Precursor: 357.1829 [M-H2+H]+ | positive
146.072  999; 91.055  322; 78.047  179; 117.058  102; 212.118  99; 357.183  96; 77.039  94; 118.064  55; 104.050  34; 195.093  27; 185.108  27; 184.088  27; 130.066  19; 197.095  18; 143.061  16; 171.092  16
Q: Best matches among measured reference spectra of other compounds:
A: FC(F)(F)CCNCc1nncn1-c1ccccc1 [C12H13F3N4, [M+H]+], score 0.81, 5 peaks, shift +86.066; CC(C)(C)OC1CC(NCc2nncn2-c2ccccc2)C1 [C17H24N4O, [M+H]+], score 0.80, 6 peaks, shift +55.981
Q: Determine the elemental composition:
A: C21H22N6
Q: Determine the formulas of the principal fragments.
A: 212.118 C13H14N3+; 146.072 C8H8N3+; 91.055 C7H7+; 78.047 C6H6+; 77.039 C6H5+
Q: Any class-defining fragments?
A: 77.039 = phenyl
Q: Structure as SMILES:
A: c1(CC)c(NCc2cnnn2-c2ccccc2)cnn1-c1ccccc1C
Q: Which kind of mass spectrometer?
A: Bruker timsTOF Pro 2
Q: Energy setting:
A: 40 eV
Q: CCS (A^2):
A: 196.8
